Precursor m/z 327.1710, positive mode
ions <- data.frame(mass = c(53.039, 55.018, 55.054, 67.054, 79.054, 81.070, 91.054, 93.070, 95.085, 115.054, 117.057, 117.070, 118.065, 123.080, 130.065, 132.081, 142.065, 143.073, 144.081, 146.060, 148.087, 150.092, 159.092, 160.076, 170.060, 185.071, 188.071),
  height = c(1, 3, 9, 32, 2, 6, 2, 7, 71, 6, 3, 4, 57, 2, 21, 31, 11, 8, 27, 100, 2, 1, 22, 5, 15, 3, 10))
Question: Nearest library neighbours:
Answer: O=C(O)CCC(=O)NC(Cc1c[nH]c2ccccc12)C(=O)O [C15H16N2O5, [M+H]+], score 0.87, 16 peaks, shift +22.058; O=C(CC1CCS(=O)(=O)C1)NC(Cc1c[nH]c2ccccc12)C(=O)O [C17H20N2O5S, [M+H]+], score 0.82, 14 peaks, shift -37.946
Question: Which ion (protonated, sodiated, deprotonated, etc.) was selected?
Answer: [M+H]+
Question: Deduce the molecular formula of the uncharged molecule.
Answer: C19H22N2O3
Question: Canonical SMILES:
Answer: C(=O)(CC1=CCCCC1)NC(Cc1c[nH]c2ccccc12)C(=O)O
Question: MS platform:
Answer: Orbitrap ID-X
Question: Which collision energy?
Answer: NCE 60%
